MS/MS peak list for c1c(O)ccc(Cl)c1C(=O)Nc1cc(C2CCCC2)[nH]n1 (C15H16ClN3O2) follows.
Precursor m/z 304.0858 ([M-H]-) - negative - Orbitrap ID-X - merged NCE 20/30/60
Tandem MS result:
41.9981 (rel. int. 4) [CNO-] 65.0140 (rel. int. 20) [C3HN2-] 150.1030 (rel. int. 4) [C8H12N3-] 156.0323 (rel. int. 3) 171.0433 (rel. int. 3) [C9H5N3O-] 173.0349 (rel. int. 3) 176.0823 (rel. int. 17) [C9H10N3O-] 198.0303 (rel. int. 9) [C10H4N3O2-] 199.0380 (rel. int. 37) [C10H5N3O2-] 267.1007 (rel. int. 7)
268.1084 (rel. int. 100) [C15H14N3O2-] 304.0852 (rel. int. 67) [C15H15ClN3O2-]
